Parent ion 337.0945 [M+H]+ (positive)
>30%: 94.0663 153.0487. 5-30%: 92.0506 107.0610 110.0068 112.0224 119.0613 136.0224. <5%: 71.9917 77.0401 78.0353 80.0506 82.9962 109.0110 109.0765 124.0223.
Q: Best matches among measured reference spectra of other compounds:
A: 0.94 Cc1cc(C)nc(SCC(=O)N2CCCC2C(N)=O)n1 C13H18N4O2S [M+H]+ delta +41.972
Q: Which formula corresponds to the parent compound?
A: C12H15F3N4O2S
Q: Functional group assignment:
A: amide; thioether; pyrimidine; trifluoromethyl
Q: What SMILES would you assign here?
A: Cc1cc(C)nc(SCC(=O)NCC(=O)NCC(F)(F)F)n1
Q: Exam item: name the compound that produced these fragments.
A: 2-[(4,6-dimethylpyrimidin-2-yl)sulfanyl]-N-{[(2,2,2-trifluoroethyl)carbamoyl]methyl}acetamide
Q: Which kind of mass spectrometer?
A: Bruker timsTOF Pro 2
Q: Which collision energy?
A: 60 eV
Q: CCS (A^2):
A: 175.8
